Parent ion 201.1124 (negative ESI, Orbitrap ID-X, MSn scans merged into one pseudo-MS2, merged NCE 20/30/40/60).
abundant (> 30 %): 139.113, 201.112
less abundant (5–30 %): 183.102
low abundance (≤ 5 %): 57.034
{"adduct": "[M-H]-", "neutral_mass": "202.1205", "formula": "C10H18O4", "fragments": "183.102 C10H15O3-, 139.113 C9H15O-", "groups": "carboxylic acid, long alkyl chain", "name": "sebacic acid", "smiles": "O=C(O)CCCCCCCCC(=O)O"}
